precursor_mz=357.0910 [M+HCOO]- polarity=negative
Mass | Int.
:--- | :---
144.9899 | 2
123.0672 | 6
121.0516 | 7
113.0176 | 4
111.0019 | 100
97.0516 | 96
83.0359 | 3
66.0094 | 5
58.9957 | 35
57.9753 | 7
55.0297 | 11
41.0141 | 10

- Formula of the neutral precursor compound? C10H16N8S2
- Give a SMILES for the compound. CN=C(NC#N)NCCSCc1csc(N=C(N)N)n1
- Known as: Tiotidine
- Instrument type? Orbitrap ID-X
- Which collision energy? 60% (normalized)
